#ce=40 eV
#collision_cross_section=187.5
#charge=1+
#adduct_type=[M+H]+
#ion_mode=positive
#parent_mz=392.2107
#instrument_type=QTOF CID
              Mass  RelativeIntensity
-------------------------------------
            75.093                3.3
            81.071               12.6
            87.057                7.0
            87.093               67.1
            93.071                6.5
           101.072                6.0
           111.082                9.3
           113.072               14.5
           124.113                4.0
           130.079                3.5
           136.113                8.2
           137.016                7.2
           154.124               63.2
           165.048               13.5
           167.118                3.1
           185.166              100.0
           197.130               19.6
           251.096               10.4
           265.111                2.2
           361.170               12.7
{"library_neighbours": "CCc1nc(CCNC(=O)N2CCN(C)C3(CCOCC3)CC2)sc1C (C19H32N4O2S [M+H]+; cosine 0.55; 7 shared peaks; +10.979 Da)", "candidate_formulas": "C18H33NO6S (+1.4 ppm), C21H30ClN3O2 (+2.0 ppm), C18H34ClN3O2S (-6.7 ppm); 63 CHNOPSFCl formulas within 10 ppm", "formula": "C21H30ClN3O2", "smiles": "CN1CCN(C(=O)NCC2(c3ccc(Cl)cc3)CC2)CCC12CCOCC2"}
